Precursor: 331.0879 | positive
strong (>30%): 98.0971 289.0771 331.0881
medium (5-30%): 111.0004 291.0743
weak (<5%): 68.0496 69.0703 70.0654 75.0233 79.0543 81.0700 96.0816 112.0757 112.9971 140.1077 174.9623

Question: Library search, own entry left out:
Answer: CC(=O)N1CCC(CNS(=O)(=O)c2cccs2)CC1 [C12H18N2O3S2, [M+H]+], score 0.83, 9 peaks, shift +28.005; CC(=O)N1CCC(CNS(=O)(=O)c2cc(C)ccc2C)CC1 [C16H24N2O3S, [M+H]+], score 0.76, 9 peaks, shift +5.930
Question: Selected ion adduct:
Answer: [M+H]+
Question: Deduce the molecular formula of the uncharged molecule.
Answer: C14H19ClN2O3S
Question: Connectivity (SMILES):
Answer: CC(=O)N1CCC(CNS(=O)(=O)c2cccc(Cl)c2)CC1
Question: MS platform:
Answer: Bruker timsTOF Pro 2
Question: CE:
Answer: 20/40/60 eV combined
Question: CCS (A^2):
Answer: 174.2
